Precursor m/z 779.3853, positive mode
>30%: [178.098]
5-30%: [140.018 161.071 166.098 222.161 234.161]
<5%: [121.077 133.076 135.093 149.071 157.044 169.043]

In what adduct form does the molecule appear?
[2M+H]+
What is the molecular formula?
C19H27N5O2S
Product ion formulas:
234.161 C13H20N3O+; 178.098 C9H12N3O+; 166.098 C8H12N3O+
Enter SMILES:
CCc1ncc(C(=O)NCC2CC(=O)N(C(C)(C)C)C2c2cnn(C)c2)s1
Instrument:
Bruker timsTOF Pro 2
Which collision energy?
60 eV
Collision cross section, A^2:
285.6
